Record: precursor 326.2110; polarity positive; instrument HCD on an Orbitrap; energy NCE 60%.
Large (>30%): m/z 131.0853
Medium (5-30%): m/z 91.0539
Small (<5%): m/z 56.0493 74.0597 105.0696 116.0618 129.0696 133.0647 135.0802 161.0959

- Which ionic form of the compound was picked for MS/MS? [M+H]+
- MONOISOTOPIC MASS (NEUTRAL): 325.2042
- Base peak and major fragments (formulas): 131.0853 C10H11+; 129.0696 C10H9+; 91.0539 C7H7+; 56.0493 C3H6N+
- Give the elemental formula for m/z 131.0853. C10H11+
- MolecularFormula: C21H27NO2
- Hydrogen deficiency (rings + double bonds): 9
- Predicted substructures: alcohol, secondary amine, benzene ring
- Suggested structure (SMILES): CCc1ccccc1OCC(O)CNC1CCCc2ccccc21
